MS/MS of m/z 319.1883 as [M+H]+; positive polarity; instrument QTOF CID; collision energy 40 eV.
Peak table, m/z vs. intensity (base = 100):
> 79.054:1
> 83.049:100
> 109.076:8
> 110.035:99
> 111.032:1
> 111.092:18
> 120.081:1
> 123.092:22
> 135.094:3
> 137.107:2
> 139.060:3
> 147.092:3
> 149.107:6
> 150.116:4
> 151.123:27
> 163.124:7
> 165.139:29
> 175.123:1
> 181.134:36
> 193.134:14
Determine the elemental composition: C15H22N6O2. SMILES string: c1(C)nn(C)c(C)c1C1OCCC1CNC(=O)c1cnn(C)n1.
